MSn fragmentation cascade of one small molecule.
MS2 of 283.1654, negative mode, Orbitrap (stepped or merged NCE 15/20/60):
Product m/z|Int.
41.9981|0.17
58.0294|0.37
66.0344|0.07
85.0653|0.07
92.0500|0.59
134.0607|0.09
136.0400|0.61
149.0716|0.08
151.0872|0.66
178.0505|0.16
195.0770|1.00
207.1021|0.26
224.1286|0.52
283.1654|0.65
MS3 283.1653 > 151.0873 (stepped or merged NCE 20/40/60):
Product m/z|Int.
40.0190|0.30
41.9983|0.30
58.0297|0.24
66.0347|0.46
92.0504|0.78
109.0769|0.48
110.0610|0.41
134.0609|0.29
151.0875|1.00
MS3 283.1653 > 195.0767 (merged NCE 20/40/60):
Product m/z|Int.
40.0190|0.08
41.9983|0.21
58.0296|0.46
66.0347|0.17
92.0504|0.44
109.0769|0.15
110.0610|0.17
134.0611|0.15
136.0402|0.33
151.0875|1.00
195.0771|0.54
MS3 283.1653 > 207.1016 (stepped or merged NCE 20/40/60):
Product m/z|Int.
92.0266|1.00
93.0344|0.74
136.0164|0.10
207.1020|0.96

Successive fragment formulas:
C14H23N2O4- -(C6H12O3)-> C8H11N2O-
C14H23N2O4- -(C5H12O)-> C9H11N2O3-
C14H23N2O4- -(C2H8N2O)-> C12H15O3-
Question: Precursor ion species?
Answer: [M-H]-
Question: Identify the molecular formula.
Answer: C14H24N2O4
Question: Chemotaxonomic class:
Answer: Amino acids, peptides, and analogues
Question: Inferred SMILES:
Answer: CCC(CC)OC1C=C(C(=O)O)CC(N)C1NC(C)=O
Question: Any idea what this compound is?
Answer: Oseltamivir acid
